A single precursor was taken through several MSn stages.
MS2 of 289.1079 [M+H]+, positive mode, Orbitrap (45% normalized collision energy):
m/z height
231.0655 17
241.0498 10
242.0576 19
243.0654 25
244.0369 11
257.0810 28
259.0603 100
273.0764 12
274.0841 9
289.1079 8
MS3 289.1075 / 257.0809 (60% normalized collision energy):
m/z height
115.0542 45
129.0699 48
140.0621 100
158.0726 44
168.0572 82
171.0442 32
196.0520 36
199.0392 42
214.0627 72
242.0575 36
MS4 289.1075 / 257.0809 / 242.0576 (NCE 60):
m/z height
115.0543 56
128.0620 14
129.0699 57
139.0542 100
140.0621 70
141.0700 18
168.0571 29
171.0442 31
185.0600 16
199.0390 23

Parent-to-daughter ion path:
C16H17O5+, minus CH4O gives C15H13O4+, minus CH3 gives C14H10O4+
Which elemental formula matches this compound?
C16H16O5
Compound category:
Pyranocoumarins
Identify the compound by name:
Racemosin
Propose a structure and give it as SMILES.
COc1c2c(c(OC)c3oc(=O)ccc13)OC(C)(C)C=C2
Most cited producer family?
Rutaceae
